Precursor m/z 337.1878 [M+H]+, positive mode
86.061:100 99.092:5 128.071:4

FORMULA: C16H24N4O4
PRECURSOR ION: C16H25N4O4+
SMILES: CC(=O)N1CCOCC1C(=O)N1CCN(Cc2cc(C)on2)CC1
INSTRUMENT: Bruker timsTOF Pro 2
COLLISION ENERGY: 60 eV
CCS: 176.6
